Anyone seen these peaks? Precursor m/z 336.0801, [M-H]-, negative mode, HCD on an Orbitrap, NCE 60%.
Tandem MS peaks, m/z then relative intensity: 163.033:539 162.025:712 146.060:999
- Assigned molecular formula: C18H15N3O2S
- Deduce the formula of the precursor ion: C18H14N3O2S-
- What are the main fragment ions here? 163.033 C8H7N2S-; 162.025 C8H6N2S-; 146.060 C9H8NO-
- Name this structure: 2-(5-methyl-1,2-benzisoxazol-3-yl)-N-(6-methyl-1,3-benzothiazol-2-yl)acetamide
- SMILES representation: Cc1ccc2nc(NC(=O)Cc3noc4ccc(C)cc34)sc2c1
